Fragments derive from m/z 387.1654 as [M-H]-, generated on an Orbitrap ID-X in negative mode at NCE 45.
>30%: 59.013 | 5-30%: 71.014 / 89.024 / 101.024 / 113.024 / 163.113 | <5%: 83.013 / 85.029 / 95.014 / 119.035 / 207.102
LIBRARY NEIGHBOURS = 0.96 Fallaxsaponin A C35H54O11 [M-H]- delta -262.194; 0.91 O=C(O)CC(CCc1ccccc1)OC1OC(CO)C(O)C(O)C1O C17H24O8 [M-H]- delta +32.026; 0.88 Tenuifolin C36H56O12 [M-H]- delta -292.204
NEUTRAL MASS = 388.1733
CANDIDATE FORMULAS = C14H28Cl2F2N6 (+1.6 ppm), C20H25FN4OS (-1.6 ppm), C18H28O9 (-1.7 ppm), C15H28N6O2S2 (+3.0 ppm), C15H28F3N2O4P (-3.1 ppm); 48 CHNOPSFCl formulas within 5 ppm
FORMULA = C18H28O9
PRECURSOR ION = C18H27O9-
FRAGMENTS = 89.024 C3H5O3-, 71.014 C3H3O2-, 59.013 C2H3O2-
SMILES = O=C(O)CC1CCC(=O)C1CC=CCCOC1OC(CO)C(O)C(O)C1O
